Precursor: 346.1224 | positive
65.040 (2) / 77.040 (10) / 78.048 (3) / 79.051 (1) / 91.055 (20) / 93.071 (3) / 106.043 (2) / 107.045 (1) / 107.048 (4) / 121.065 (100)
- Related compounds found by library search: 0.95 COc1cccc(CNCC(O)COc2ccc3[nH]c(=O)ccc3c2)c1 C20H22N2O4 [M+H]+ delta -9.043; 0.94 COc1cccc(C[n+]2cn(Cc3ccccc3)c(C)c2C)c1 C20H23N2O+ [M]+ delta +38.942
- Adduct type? [M+H]+
- Exact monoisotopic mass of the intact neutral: 345.1147
- Which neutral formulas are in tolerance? C9H21ClFN7O2S (+0.4 ppm), C17H19N3O3S (+1.2 ppm), C14H17F6NO2 (-3.5 ppm), C19H20ClNO3 (+5.7 ppm); 72 CHNOPSFCl formulas within 10 ppm
- Anyone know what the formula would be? C17H19N3O3S
- Assign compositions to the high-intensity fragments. 121.065 C8H9O+, 91.055 C7H7+, 77.040 C6H5+
- Do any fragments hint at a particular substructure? 121.065 = methoxybenzyl, 107.048 = hydroxybenzyl, 91.055 = benzyl/tropylium, 77.040 = phenyl
- In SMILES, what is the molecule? COc1ccc(CN(C(=O)c2csc(NC(C)=O)n2)C2CC2)cc1
- MS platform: Bruker timsTOF Pro 2
- Energy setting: 60 eV
- CCS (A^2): 250.0
